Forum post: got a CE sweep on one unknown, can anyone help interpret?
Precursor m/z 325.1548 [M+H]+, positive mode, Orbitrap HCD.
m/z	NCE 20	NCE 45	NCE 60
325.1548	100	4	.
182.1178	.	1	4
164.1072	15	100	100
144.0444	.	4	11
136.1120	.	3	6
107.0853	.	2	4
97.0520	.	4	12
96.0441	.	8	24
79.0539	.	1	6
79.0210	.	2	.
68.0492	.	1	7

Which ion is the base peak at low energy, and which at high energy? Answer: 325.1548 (C19H21N2O3+) and 164.1072 (C10H14NO+), respectively.
1. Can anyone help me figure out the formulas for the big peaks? 164.1072 C10H14NO+; 144.0444 C9H6NO+; 97.0520 C5H7NO+; 96.0441 C5H6NO+
2. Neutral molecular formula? C19H20N2O3
3. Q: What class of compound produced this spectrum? Organoheterocyclic compounds > Indoles and derivatives > Indolecarboxylic acids and derivatives
4. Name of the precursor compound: dolasetron
5. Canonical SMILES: O=C(OC1CC2CC3CC(C1)N2CC3=O)c1c[nH]c2ccccc12
